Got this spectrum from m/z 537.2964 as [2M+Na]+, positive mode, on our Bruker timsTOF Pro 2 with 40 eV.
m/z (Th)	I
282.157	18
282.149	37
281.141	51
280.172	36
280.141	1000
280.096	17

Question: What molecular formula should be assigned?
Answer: C15H19N3O
Question: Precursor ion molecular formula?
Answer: C30H38N6NaO2+
Question: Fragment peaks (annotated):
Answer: 280.141 C15H19N3NaO+
